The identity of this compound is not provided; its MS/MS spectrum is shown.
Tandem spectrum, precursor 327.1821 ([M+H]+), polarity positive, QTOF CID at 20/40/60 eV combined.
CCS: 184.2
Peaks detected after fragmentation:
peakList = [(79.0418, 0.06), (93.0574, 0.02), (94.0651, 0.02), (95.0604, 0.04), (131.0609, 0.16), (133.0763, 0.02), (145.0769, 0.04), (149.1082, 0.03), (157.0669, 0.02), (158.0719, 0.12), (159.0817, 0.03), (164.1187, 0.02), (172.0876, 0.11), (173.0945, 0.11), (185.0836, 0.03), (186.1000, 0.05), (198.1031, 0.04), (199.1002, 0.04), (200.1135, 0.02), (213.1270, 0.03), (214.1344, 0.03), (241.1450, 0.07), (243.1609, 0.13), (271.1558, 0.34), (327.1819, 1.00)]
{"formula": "C18H22N4O2", "smiles": "c1nn(-c2ccncc2)c2c1CN(C(=O)C(O)C=C)CC(C)(C)C2"}
